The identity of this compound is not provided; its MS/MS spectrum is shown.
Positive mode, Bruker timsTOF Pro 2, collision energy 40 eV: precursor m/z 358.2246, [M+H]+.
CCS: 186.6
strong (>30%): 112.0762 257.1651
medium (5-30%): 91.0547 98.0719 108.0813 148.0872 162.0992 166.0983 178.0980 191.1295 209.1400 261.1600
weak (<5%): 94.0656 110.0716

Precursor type [M+H]+; M(neutral) = 358.2246 - 1.0073 = 357.2173 Da.
Formula: C19H27N5O2, +2.4 ppm, RDBE 9 (one of 29 candidates at 10 ppm).
Annotated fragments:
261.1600 C15H21N2O2+, loss of C4H7N3
257.1651 C16H21N2O+, loss of C3H7N3O
209.1400 C10H17N4O+, loss of C9H11NO
191.1295 C10H15N4+, loss of C9H13NO2
166.0983 C8H12N3O+, loss of C11H16N2O
112.0762 C6H10NO+, loss of C13H18N4O
108.0813 C7H10N+, loss of C12H18N4O2
98.0719 C4H8N3+, loss of C15H20N2O2
91.0547 C7H7+, loss of C12H21N5O2; benzyl/tropylium
Proposed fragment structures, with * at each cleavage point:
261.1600 *C1(O)CCCN(CC(=O)N(C)Cc2ccccc2)C1
257.1651 *CC1(*)CCCN(CC(=O)N(C)Cc2ccccc2)C1
209.1400 *CN1CCCC(O)(Cc2nncn2C)C1
191.1295 *CN1CCCC(*)(Cc2nncn2C)C1
So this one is N-benzyl-2-{3-hydroxy-3-[(4-methyl-4H-1,2,4-triazol-3-yl)methyl]piperidin-1-yl}-N-methylacetamide, C19H27N5O2, with SMILES CN(Cc1ccccc1)C(=O)CN1CCCC(O)(Cc2nncn2C)C1.
